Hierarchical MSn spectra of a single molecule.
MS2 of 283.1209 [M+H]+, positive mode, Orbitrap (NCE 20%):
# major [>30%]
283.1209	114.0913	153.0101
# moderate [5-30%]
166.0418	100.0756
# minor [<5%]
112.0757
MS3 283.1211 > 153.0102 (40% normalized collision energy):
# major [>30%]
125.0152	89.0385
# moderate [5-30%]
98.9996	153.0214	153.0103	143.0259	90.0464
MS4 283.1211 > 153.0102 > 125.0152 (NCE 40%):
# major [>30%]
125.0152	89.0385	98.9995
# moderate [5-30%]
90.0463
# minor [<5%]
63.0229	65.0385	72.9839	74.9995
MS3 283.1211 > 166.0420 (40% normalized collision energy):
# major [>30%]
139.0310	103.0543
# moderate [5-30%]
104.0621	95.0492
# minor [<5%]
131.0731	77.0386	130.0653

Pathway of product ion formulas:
C14H20ClN2O2+ -(C6H14N2O)-> C8H6ClO+ -(CO)-> C7H6Cl+
C14H20ClN2O2+ -(C5H11NO2)-> C9H9ClN+
Chemical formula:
C14H19ClN2O2
Structural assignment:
Cc1ccc(C(=O)NCC2CN(C)CCO2)cc1Cl
Identity:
3-chloro-4-methyl-N-[(4-methylmorpholin-2-yl)methyl]benzamide
